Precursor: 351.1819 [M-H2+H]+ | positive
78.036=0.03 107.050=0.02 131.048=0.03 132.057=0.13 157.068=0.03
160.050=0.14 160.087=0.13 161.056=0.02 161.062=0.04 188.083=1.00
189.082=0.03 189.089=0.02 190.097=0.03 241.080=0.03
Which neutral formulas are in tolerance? C20H24N4O2 (+1.0 ppm), C14H30Cl2N6 (-1.8 ppm), C18H23F3N4 (+7.9 ppm); 40 CHNOPSFCl formulas within 10 ppm
Elemental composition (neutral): C20H24N4O2
What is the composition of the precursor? C20H23N4O2+
Assign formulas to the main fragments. 188.083 C10H10N3O+; 161.062 C10H9O2+; 160.087 C9H10N3+; 160.050 C8H6N3O+; 132.057 C7H6N3+
Proposed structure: CCc1ccc(C2CCCN2C(=O)c2cc3cnn(CC)c3nc2C)o1
Compound: 1-{1-ethyl-6-methyl-1H-pyrazolo[3,4-b]pyridine-5-carbonyl}-2-(5-ethylfuran-2-yl)pyrrolidine
Instrument: Bruker timsTOF Pro 2
Which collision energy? 40 eV
Collision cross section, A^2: 186.6
